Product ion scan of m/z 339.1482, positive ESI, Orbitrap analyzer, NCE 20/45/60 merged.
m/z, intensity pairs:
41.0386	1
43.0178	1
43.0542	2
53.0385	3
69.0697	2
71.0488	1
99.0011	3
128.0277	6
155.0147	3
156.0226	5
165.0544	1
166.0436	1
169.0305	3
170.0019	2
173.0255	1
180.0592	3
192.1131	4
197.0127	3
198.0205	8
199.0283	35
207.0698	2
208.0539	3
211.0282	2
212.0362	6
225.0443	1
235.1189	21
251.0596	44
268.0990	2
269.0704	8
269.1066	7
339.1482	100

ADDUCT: [M+H]+
FORMULA: C15H22N4O3S
SMILES: O=c1[nH]c(=O)n(C)c2nc(SC(C)C(C)=O)n(CCC(C)C)c12
